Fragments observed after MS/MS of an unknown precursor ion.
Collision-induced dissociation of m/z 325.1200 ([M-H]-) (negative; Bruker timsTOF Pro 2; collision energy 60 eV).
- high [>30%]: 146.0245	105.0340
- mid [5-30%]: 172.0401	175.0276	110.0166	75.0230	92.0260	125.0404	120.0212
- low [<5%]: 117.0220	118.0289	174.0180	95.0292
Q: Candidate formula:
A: C15H19FN2O5
Q: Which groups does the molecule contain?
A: carboxylic acid; amide; alcohol; methoxy; tertiary amine; benzene ring; pyrrolidine
Q: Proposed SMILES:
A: COc1ccc(C(=O)N2CC(O)C(N(C)CC(=O)O)C2)c(F)c1
